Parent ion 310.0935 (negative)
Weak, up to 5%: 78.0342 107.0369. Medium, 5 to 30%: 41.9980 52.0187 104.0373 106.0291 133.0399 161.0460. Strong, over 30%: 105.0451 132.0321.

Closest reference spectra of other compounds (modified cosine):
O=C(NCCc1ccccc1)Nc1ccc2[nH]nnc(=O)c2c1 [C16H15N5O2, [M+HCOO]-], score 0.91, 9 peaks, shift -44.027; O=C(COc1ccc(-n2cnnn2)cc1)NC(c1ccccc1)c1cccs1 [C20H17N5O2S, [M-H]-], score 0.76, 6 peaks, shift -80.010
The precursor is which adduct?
[M-H]-
Neutral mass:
311.1018
Formula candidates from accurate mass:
C10H14ClN9O (-0.7 ppm), C10H13F4N5O2 (+0.8 ppm), C15H16ClF2N3 (+2.2 ppm), C15H13N5O3 (-3.4 ppm); 19 CHNOPSFCl formulas within 5 ppm
Formula:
C15H13N5O3
Parent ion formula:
C15H12N5O3-
Structure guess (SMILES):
COc1ccc(NC(=O)Nc2ccc3[nH]nnc(=O)c3c2)cc1
Which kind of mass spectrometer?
Orbitrap ID-X
Energy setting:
NCE 60%
